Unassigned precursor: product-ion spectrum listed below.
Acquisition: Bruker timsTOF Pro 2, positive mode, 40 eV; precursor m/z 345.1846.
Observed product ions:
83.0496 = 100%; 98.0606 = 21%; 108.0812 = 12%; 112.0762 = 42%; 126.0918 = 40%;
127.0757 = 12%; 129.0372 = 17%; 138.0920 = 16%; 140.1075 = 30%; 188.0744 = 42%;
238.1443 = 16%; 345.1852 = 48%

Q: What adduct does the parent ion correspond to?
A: [M+H]+
Q: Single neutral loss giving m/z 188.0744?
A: C8H15NO2
Q: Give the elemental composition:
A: C16H28N2O4S
Q: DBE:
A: 4
Q: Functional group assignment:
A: amide, morpholine
Q: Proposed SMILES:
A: CN=S1(=O)CCC2(CC1)CN(C(=O)C1CC(C)OC1C)CCO2
